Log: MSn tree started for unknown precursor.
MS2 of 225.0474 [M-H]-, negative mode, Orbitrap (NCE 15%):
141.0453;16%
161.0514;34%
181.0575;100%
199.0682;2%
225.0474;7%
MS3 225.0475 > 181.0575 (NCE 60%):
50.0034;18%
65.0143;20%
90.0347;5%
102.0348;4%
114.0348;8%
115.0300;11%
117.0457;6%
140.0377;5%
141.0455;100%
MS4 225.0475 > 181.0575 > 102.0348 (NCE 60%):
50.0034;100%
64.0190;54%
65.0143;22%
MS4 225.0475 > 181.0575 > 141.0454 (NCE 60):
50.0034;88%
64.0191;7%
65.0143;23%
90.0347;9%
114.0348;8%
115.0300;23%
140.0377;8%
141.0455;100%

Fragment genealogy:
C10H7F2N2O2- -(CO2)-> C9H7F2N2- -(C2H3F2N)-> C7H4N-
C10H7F2N2O2- -(CO2)-> C9H7F2N2- -(F2H2)-> C9H5N2-
{"formula": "C10H8F2N2O2", "smiles": "Cn1c(C(F)(F)C(=O)O)nc2ccccc21"}
